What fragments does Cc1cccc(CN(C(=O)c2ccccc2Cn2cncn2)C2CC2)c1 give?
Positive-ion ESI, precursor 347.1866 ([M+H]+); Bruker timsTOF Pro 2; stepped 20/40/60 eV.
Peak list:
[105.071, 100] C8H9+;[278.155, 65] C19H20NO+;[186.067, 26] C10H8N3O+;[77.039, 10] C6H5+;[79.055, 9] C6H7+;[103.055, 7] C8H7+;[347.187, 7] C21H23N4O+;[174.092, 6] C11H12NO+;[159.056, 6];[132.045, 3];[209.097, 3] C15H13O+;[194.073, 2];[145.102, 2] C11H13+
